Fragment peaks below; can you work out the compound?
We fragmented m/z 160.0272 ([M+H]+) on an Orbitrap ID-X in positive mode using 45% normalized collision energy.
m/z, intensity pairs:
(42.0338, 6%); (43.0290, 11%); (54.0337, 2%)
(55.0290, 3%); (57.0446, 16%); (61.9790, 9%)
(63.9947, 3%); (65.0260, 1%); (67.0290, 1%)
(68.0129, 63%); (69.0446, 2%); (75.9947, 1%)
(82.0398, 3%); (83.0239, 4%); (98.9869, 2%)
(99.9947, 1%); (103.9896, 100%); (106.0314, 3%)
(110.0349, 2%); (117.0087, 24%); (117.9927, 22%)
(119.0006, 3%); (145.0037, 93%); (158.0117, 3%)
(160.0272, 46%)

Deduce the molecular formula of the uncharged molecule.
C5H6ClN3O
Structure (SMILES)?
COc1cc(Cl)nnc1N
